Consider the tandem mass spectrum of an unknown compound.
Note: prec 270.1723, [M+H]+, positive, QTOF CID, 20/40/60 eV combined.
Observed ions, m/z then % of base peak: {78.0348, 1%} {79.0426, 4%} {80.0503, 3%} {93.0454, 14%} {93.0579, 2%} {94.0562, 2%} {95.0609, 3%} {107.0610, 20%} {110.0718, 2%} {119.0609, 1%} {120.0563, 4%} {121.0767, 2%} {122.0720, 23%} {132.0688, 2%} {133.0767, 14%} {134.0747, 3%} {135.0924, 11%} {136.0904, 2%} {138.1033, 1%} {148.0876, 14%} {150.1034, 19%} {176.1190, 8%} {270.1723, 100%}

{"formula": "C15H19N5", "smiles": "Cc1cnc(N2CCCN(c3ccncc3)CC2)nc1"}
